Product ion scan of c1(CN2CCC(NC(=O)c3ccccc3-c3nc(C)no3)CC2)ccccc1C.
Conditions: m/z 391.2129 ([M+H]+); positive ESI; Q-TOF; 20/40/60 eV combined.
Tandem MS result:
mz <- c(105.0707, 391.2139, 187.0508, 77.0390, 79.0546, 103.0551, 130.0295, 188.1443, 82.0655)
intensity <- c(100, 69, 10, 8, 7, 5, 5, 3, 3)
ann <- c("C8H9+", "C23H27N4O2+", "C10H7N2O2+", "C6H5+", "C6H7+", "C8H7+", "C8H4NO+", "C13H18N+", "C5H8N+")
